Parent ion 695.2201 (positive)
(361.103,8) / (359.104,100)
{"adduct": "[2M+Na]+", "formula": "C16H20N2O4S", "instrument": "Bruker timsTOF Pro 2", "collision_energy": "20 eV", "ccs": "250.1"}
